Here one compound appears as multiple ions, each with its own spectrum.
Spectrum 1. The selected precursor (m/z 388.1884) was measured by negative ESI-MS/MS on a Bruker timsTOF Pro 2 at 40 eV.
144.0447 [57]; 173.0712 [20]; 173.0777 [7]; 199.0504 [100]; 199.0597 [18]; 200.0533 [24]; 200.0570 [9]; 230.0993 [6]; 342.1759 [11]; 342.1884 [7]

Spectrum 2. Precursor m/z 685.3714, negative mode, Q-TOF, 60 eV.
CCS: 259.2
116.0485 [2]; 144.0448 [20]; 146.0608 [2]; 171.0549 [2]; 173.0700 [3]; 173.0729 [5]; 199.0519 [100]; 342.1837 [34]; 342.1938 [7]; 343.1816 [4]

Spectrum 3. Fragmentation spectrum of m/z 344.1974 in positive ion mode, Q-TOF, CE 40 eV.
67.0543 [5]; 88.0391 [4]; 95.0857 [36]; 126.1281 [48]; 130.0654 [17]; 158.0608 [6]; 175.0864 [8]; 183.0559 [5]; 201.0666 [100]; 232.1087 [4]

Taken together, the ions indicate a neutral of 343.1902 from 388.1884 as [M+HCOO]-, 343.1893 from 685.3714 as [2M-H]-, 343.1901 from 344.1974 as [M+H]+.
Question: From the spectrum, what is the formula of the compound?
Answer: C19H25N3O3
Question: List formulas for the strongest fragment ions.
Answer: from the [M+HCOO]- precursor, 199.0504 C11H7N2O2-; 173.0712 C10H9N2O-; 144.0447 C9H6NO-
Question: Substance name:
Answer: 3-[(2-hydroxycyclohexyl)methyl]-3-methyl-1-[(2-oxo-1,2-dihydroquinolin-4-yl)methyl]urea
Question: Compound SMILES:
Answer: CN(CC1CCCCC1O)C(=O)NCc1cc(=O)[nH]c2ccccc12
